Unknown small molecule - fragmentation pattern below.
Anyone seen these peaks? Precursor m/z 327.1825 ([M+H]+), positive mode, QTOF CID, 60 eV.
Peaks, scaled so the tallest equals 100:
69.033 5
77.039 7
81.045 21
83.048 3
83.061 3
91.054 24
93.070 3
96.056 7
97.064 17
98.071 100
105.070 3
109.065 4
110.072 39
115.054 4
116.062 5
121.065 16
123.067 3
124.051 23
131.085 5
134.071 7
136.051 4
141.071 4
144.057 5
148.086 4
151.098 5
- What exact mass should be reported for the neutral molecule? 326.1743
- Elemental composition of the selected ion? C18H23N4O2+
- Give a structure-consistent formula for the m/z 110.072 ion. C5H8N3+
- Determine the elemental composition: C18H22N4O2
- Unsaturation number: 10
- What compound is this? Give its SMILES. Cc1cc(NC(=O)CCCOc2ccccc2C)n(CCC#N)n1
